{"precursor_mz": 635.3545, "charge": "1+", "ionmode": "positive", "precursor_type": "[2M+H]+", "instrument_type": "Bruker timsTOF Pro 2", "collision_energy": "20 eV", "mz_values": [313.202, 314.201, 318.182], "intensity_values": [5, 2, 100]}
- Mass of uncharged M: 317.1739
- Which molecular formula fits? C17H23N3O3
- Which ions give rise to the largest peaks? 318.182 C17H24N3O3+
